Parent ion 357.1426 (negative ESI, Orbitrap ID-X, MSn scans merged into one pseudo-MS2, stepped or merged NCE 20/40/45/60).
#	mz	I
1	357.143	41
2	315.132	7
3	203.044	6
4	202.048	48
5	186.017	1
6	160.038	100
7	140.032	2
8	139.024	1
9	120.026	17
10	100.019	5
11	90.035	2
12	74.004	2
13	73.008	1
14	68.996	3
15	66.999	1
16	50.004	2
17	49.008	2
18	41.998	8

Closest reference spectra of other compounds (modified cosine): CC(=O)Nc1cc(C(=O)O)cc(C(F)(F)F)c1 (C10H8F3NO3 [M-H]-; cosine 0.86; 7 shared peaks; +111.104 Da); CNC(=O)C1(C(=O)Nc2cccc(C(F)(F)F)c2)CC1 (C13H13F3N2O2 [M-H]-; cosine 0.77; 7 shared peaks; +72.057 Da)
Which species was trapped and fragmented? [M-H]-
Formula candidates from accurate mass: C16H32Cl2O2S (-0.4 ppm), C17H21F3N2O3 (-1.5 ppm), C10H27ClN8S2 (+2.8 ppm), C10H21F3N8OS (-3.5 ppm); 39 CHNOPSFCl formulas within 5 ppm
What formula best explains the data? C17H21F3N2O3
Formula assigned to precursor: C17H20F3N2O3-
Product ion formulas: 315.132 C15H18F3N2O2-; 203.044 C8H6F3N2O-; 202.048 C9H7F3NO-; 160.038 C7H5F3N-; 41.998 CNO-
SMILES: CC(=O)Nc1cc(C(=O)NC2CCC(CO)CC2)cc(C(F)(F)F)c1
